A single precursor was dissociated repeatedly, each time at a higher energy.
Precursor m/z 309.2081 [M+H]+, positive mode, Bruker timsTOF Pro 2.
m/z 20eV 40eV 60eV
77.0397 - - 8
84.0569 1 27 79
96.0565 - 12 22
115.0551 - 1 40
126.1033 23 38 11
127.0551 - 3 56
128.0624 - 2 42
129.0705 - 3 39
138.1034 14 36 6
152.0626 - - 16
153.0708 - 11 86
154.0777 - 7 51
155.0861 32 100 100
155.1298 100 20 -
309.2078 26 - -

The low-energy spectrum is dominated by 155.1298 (C7H15N4+), the high-energy spectrum by 155.0861 (C12H11+).
{"fragments": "155.1298 C7H15N4+, 155.0861 C12H11+, 154.0777 C12H10+, 153.0708 C12H9+, 152.0626 C12H8+, 138.1034 C7H12N3+, 129.0705 C10H9+, 128.0624 C10H8+", "formula": "C19H24N4", "smiles": "CCCn1c(C)nnc1CNC(C)c1ccc2ccccc2c1"}
